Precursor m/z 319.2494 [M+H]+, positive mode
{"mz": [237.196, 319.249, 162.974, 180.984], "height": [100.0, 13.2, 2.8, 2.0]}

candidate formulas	C18H30N4O (+0.5 ppm), C18H38S2 (+2.0 ppm), C15H31FN4O2 (-3.1 ppm), C16H35N2O2P (-4.7 ppm); 5 CHNOPSFCl formulas within 5 ppm
formula	C18H30N4O
fragments	237.196 C14H25N2O+
smiles	C1CCCN1CC1CCN(C(=O)CCCn2ccnc2C)CC1
instrument	Orbitrap ID-X
collision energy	NCE 20%
